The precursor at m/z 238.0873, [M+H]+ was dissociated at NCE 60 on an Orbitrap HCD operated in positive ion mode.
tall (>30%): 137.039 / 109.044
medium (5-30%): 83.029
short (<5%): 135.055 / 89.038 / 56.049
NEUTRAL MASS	237.0801
CANDIDATE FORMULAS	C9H17Cl2N3 (+0.3 ppm), C12H12FNO3 (-0.4 ppm), C8H11N7S (+1.5 ppm), C7H13ClFN5O (+3.2 ppm), C6H13FN5O2P (+3.9 ppm); 7 CHNOPSFCl formulas within 5 ppm
FORMULA	C12H12FNO3
FRAGMENTS	137.039 C8H6FO+; 109.044 C7H6F+
DIAGNOSTIC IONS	109.044 = fluorobenzyl
SMILES	c1c(C)ccc(F)c1C(=O)NC1(C(=O)O)CC1
